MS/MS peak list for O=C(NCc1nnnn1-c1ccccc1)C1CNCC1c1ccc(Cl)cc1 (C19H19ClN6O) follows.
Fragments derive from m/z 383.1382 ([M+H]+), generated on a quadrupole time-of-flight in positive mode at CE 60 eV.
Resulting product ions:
s, above 30% of base peak: 144.058,128.063,115.055,116.063,127.055. m, 5-30%: 151.032,179.027,131.061,130.066,125.017,163.032,103.055.
CCS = 196.8
